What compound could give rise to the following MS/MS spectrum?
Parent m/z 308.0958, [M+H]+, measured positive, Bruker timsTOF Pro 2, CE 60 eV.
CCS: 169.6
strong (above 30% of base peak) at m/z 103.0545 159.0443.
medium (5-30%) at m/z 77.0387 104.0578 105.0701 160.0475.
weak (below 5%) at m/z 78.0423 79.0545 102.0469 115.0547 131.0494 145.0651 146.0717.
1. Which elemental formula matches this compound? C15H17NO4S
2. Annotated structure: c1c(C(=O)NC2(C)CCS(=O)(=O)C2)oc2c(C)cccc12
